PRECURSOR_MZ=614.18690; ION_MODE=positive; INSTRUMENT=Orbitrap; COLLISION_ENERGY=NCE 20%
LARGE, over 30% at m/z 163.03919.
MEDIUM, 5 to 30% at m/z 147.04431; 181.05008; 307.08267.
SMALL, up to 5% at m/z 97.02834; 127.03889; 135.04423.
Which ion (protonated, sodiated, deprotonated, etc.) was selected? [M+NH4]+. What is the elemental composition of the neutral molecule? C30H28O13. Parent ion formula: C30H32NO13+. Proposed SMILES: O=C1C=CC(O)(C=CC(=O)OCC2OC(Oc3ccc(O)cc3)C(O)C(OC(=O)C=CC3(O)C=CC(=O)C=C3)C2O)C=C1.
